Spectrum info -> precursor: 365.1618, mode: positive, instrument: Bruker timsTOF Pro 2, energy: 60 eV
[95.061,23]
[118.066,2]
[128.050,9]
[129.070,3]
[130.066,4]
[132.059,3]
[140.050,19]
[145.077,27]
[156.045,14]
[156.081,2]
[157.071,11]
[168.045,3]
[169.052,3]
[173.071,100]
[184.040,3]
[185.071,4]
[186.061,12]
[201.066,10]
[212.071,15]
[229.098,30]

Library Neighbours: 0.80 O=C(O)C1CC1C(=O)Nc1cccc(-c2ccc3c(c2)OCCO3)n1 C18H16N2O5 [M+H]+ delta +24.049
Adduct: [M+H]+
Candidate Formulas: C19H25ClN2O3 (-2.3 ppm), C20H20N4O3 (+2.7 ppm), C10H26F2N6O2S2 (+5.1 ppm), C12H27F3N4OS2 (-9.1 ppm); 80 CHNOPSFCl formulas within 10 ppm
Formula: C20H20N4O3
Smiles: Cn1cc(CCC(=O)Nc2cccc(-c3ccc4c(c3)OCCO4)n2)cn1
